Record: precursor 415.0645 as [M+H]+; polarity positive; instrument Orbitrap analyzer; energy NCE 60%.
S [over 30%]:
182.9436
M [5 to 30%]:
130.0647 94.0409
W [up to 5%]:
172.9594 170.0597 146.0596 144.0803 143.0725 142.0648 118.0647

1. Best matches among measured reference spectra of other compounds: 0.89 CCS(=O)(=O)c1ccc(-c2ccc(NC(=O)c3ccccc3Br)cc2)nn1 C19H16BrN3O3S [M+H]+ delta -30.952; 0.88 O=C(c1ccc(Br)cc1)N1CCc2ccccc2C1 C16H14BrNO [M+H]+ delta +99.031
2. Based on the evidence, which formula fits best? C20H19BrN2O3
3. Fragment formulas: 182.9436 C7H4BrO+, 170.0597 C11H8NO+, 130.0647 C9H8N+
4. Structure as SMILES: CCOC(=O)C(Cc1c[nH]c2ccccc12)NC(=O)c1ccccc1Br
